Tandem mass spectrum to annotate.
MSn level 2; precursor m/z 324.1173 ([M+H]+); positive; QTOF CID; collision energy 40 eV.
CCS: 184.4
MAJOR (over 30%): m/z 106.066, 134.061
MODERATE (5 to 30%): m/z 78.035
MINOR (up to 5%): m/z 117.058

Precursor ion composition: C18H18N3OS+. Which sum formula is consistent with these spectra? C18H17N3OS. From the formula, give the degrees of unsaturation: 12. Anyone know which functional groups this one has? amide, benzene ring, pyridine, thiazole. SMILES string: Cc1csc(-c2cccc(NC(=O)CCc3ccccn3)c2)n1.
